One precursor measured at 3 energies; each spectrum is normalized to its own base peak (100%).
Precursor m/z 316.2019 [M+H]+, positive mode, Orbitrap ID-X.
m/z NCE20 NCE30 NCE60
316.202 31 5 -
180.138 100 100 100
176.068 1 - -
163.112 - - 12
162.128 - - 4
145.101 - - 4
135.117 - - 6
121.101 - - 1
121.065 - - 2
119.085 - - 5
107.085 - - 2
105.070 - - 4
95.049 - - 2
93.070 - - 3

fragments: 180.138 C11H18NO+; 163.112 C11H15O+
formula: C18H25N3O2
class: Amino acids, peptides, and analogues
name: Saxagliptin
smiles: C1(C#N)CC2CC2N1C(=O)C(N)C12CC3CC(CC(O)(C3)C1)C2
